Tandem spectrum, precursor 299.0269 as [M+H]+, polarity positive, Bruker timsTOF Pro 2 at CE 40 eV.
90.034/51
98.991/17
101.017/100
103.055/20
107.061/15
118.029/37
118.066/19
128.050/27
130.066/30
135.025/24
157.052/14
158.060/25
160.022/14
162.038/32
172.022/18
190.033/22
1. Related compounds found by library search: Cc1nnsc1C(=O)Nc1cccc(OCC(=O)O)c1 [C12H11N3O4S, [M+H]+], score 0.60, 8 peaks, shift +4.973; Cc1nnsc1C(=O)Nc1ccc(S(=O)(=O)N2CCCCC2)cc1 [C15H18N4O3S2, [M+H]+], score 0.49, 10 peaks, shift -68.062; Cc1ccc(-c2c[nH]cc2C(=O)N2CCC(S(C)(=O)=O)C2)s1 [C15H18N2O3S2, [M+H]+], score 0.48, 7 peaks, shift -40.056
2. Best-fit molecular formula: C10H10N4O3S2
3. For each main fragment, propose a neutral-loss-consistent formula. 118.029 C7H4NO+; 101.017 C3H5N2S+; 90.034 C6H4N+
4. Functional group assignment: amide, sulfonamide, benzene ring
5. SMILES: Cc1nnsc1C(=O)Nc1ccc(S(N)(=O)=O)cc1
